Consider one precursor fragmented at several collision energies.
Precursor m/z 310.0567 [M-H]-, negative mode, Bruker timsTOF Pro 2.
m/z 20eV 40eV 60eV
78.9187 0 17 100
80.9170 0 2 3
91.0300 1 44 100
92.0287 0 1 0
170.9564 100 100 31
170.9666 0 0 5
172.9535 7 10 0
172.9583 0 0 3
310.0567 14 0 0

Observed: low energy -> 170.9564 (C5H4BrN2-) base peak; high energy -> 91.0300 (C5H3N2-) base peak.
1. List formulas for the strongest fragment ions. 170.9564 C5H4BrN2-; 91.0300 C5H3N2-; 78.9187 Br-
2. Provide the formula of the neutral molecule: C13H18BrN3O
3. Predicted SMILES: CC1(C)CCCC1NC(=O)Nc1ccncc1Br
